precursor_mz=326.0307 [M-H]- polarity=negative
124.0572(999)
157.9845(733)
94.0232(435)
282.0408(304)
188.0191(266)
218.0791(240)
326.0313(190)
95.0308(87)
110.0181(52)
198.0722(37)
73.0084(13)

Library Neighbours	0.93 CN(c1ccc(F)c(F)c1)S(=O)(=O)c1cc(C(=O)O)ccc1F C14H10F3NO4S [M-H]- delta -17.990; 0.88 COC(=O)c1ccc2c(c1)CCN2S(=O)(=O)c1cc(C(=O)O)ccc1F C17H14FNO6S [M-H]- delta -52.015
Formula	C14H11F2NO4S
Groups	carboxylic acid, aniline nitrogen, sulfonamide, benzene ring, aryl fluoride
Smiles	CN(c1ccccc1F)S(=O)(=O)c1cc(C(=O)O)ccc1F
Instrument	Bruker timsTOF Pro 2
Collision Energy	stepped 20/40/60 eV
Ccs	169.3
